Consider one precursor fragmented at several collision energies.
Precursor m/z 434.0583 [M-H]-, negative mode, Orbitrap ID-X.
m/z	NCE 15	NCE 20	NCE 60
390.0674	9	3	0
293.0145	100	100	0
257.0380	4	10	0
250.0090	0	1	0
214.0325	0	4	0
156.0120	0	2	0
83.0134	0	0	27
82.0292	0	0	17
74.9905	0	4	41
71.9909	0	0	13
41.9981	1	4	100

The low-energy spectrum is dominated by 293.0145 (C13H10ClN2O2S-), the high-energy spectrum by 41.9981 (CNO-).
{"fragments": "293.0145 C13H10ClN2O2S-, 83.0134 C4H3O2-, 82.0292 C4H4NO-, 71.9909 C2H2NS-, 41.9981 CNO-", "formula": "C19H18ClN3O5S", "smiles": "Cc1onc(-c2ccccc2Cl)c1C(=O)NC1C(=O)N2C1SC(C)(C)C2C(=O)O", "name": "cloxacillin"}
